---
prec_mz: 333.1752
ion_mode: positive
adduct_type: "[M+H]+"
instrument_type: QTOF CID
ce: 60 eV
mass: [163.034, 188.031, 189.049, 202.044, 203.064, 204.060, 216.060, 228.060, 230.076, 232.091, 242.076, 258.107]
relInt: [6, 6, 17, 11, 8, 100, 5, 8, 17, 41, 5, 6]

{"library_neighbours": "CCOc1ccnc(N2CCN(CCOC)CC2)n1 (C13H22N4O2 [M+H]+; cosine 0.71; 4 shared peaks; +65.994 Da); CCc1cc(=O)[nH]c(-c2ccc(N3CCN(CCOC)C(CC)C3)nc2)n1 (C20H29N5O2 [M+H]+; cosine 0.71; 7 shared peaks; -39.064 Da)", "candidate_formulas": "C17H24N4OS (+2.5 ppm), C16H29ClN2OS (-3.0 ppm), C13H24N4O6 (-5.0 ppm), C12H24F4N4S (+6.5 ppm), C14H28N4OS2 (-7.6 ppm); 36 CHNOPSFCl formulas within 10 ppm", "formula": "C17H24N4OS", "fragments": "258.107 C14H16N3S+; 232.091 C12H14N3S+; 230.076 C12H12N3S+; 228.060 C12H10N3S+; 204.060 C10H10N3S+; 203.064 C11H11N2S+; 202.044 C10H8N3S+; 189.049 C10H9N2S+", "smiles": "C1CCCc2c1sc1ncnc(N3CCN(CC(C)O)CC3)c21"}
